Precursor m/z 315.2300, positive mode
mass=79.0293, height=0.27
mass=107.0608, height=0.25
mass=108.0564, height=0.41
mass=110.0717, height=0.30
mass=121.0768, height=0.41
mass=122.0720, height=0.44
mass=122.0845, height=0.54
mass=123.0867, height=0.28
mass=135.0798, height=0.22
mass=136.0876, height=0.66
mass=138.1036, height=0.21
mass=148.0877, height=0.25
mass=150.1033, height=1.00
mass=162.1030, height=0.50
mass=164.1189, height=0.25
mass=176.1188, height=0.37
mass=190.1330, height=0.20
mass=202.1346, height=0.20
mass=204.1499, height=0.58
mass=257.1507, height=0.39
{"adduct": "[M+H]+", "neutral_mass": "314.2219", "candidate_formulas": "C14H27FN6O (-1.0 ppm), C16H30F4O (-1.8 ppm), C19H29F3 (+1.9 ppm), C17H26N6 (+2.6 ppm), C14H30N6S (-8.1 ppm); 10 CHNOPSFCl formulas within 10 ppm", "formula": "C17H26N6", "fragments": "204.1499 C12H18N3+, 162.1030 C9H12N3+, 150.1033 C8H12N3+, 136.0876 C7H10N3+, 122.0845 C7H10N2+", "smiles": "CC(C)c1nccc(N2CCC(c3nncn3C(C)C)CC2)n1", "instrument": "Bruker timsTOF Pro 2", "collision_energy": "60 eV", "ccs": "176.0"}
